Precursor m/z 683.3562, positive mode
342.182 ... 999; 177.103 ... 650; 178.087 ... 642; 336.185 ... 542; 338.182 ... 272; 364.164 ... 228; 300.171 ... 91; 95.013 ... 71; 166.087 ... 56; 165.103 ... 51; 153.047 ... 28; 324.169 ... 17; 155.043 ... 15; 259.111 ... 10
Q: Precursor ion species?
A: [2M+H]+
Q: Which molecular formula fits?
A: C19H23N3O3
Q: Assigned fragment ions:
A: 342.182 C19H24N3O3+; 178.087 C10H12NO2+; 177.103 C10H13N2O+
Q: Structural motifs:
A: amide, aniline nitrogen, benzene ring, piperidine, furan
Q: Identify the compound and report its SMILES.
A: CC(=O)Nc1cc(NC2CCN(C(=O)c3ccoc3)CC2)ccc1C
Q: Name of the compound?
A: N-(5-{[1-(furan-3-carbonyl)piperidin-4-yl]amino}-2-methylphenyl)acetamide
Q: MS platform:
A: Bruker timsTOF Pro 2
Q: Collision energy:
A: 40 eV
Q: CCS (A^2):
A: 258.0
